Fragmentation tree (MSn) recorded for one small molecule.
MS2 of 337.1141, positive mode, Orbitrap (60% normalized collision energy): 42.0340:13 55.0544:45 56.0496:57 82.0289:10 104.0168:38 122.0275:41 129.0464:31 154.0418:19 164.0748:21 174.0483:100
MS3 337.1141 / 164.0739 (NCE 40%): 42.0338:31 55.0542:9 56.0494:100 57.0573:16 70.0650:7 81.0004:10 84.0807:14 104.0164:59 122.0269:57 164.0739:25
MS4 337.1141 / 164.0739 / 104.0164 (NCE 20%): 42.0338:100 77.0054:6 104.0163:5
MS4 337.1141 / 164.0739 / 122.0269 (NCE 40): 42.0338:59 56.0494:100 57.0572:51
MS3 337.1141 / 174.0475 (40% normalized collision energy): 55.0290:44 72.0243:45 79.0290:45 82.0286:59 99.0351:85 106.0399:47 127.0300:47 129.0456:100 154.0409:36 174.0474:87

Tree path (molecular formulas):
C12H19F2N4O3S+, minus C6H5F2N3O gives C6H14NO2S+, minus C3H8O gives C3H6NOS+
C12H19F2N4O3S+, minus C6H5F2N3O gives C6H14NO2S+, minus C3H6 gives C3H8NO2S+
C12H19F2N4O3S+, minus C6H13NO2S gives C6H6F2N3O+
Adduct	[M+H]+
Formula	C12H18F2N4O3S
Smiles	CC1CCN(C(=O)Nc2cnn(CC(F)F)c2)CCS1(=O)=O
